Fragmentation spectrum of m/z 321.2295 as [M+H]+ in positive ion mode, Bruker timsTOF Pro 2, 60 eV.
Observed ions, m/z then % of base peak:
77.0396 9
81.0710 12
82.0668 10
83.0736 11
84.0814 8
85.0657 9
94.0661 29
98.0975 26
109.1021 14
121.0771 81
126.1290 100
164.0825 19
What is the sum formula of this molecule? C17H28N4O2. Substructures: methoxy; urea; pyrrolidine; pyrazole. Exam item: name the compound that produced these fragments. 2-(methoxymethyl)-2-propyl-N-(4,5,6,7-tetrahydro-1H-indazol-5-yl)pyrrolidine-1-carboxamide. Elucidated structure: CCCC1(COC)CCCN1C(=O)NC1CCc2[nH]ncc2C1.
